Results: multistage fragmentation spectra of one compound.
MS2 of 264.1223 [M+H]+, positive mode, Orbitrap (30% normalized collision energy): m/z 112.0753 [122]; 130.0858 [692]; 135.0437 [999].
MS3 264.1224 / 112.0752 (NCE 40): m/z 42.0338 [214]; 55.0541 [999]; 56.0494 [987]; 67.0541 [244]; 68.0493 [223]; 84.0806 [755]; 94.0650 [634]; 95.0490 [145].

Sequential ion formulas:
C14H18NO4+, minus C8H8O3 gives C6H10NO+
{"formula": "C14H17NO4", "smiles": "Cc1ccc(O)c(C(=O)N2CCC(C(=O)O)CC2)c1", "name": "1-(2-hydroxy-5-methylbenzoyl)piperidine-4-carboxylic acid"}
